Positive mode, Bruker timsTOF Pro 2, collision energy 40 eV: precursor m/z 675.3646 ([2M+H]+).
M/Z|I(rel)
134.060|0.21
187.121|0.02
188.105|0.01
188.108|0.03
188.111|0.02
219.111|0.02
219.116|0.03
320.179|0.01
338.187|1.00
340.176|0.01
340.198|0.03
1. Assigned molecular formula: C20H23N3O2
2. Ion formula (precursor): C40H47N6O4+
3. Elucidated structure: Cc1ccc(C(=O)NCCCC(=O)N2CCc3ccccc32)c(C)n1
4. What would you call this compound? N-[4-(2,3-dihydro-1H-indol-1-yl)-4-oxobutyl]-2,6-dimethylpyridine-3-carboxamide
